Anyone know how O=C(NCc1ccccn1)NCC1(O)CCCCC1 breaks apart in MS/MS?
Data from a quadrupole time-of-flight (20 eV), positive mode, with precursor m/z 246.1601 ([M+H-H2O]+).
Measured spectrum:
low abundance: [95.084]
less abundant: [92.048 246.160]
abundant: [109.076 135.056]
